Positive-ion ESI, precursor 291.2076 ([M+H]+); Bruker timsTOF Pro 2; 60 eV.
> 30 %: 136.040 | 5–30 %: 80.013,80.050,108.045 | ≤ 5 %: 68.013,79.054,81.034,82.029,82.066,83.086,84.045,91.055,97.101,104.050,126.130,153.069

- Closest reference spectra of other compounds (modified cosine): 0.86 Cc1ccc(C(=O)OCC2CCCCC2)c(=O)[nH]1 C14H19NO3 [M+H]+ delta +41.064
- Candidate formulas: C10H26N8S (+0.7 ppm), C17H26N2O2 (+3.1 ppm), C12H27ClN6 (+6.0 ppm), C14H30N2O2S (-8.5 ppm); 9 CHNOPSFCl formulas within 10 ppm
- Anyone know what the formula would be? C17H26N2O2
- Which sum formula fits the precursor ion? C17H27N2O2+
- Formula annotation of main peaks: 136.040 C7H6NO2+; 108.045 C6H6NO+; 81.034 C5H5O+; 80.050 C5H6N+; 80.013 C4H2NO+; 79.054 C6H7+
- Can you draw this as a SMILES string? c1(C2CC2)cc(C(=O)N2CCCCCC2CC(C)C)on1
